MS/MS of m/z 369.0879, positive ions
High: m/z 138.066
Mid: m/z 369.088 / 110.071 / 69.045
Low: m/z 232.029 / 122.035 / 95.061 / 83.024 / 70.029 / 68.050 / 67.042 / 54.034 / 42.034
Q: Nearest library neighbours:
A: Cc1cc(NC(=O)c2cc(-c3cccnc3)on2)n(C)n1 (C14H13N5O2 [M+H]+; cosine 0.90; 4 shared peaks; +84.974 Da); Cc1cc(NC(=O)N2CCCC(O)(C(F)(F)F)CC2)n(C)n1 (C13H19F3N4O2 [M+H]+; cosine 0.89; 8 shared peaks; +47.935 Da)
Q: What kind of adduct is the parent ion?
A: [M+H]+
Q: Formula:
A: C16H18Cl2N4O2
Q: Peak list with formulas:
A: 232.029 C10H12Cl2NO+; 138.066 C6H8N3O+; 110.071 C5H8N3+; 69.045 C3H5N2+
Q: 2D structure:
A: n1c(C)cc(NC(=O)N2CCOC(c3ccc(Cl)c(Cl)c3)C2)n1C
Q: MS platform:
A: Orbitrap ID-X, MSn scans merged into one pseudo-MS2
Q: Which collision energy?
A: NCE 20/30/40/60 merged
